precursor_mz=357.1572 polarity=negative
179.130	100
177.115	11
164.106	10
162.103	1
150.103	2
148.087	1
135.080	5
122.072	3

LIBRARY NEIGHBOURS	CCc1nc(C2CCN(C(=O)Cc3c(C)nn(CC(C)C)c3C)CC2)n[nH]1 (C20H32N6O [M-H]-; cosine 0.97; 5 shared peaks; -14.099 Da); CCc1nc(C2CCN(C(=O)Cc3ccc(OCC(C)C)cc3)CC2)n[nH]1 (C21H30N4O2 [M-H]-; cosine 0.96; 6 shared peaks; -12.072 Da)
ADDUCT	[M-H]-
FORMULA	C18H22N4O4
FRAGMENTS	179.130 C9H15N4-, 177.115 C9H13N4-, 164.106 C10H14NO-
SMILES	c1(C(=O)N2CCC(c3n[nH]c(CC)n3)CC2)ccc(OCC(=O)O)cc1
INSTRUMENT	Bruker timsTOF Pro 2
COLLISION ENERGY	60 eV
CCS	178.0
